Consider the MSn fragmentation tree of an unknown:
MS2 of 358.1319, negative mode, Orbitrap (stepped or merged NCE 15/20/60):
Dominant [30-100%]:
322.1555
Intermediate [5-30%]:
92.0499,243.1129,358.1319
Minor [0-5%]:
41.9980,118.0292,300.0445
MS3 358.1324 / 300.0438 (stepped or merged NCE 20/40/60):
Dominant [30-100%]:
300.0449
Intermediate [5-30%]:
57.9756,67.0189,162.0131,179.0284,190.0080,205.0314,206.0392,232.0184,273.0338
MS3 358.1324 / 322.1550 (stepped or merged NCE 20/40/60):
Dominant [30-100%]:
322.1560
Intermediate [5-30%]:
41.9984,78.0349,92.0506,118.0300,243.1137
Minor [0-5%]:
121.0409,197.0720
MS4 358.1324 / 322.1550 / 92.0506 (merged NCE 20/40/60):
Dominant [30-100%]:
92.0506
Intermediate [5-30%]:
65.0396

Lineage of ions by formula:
C19H21ClN3O2-, minus ClH gives C19H20N3O2-, minus C13H14N2O2 gives C6H6N-
Question: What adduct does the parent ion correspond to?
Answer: [M+Cl]-
Question: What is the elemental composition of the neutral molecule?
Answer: C19H21N3O2
Question: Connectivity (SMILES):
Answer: O=C(Nc1cccc(C(=O)NC2CCCCC2)c1)c1cccnc1
